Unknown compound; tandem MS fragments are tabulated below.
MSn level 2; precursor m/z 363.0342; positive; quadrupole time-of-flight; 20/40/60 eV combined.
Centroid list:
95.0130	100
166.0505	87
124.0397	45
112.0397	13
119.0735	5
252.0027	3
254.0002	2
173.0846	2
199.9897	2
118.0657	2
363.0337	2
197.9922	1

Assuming [M+H]+, subtracting the adduct gives 363.0342 - 1.0073 = 362.0269 Da for the neutral.
The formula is C16H15BrN2O3 (+0.9 ppm, RDBE 10).
Top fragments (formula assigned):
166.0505 C8H8NO3+, loss of C8H8BrN
124.0397 C6H6NO2+, loss of C10H10BrNO
119.0735 C8H9N+, loss of C8H7BrNO3
112.0397 C5H6NO2+, loss of C11H10BrNO
95.0130 C5H3O2+, loss of C11H13BrN2O
These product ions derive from O=C(NCCC(=O)N1CCc2ccc(Br)cc21)c1ccco1, molecular formula C16H15BrN2O3.
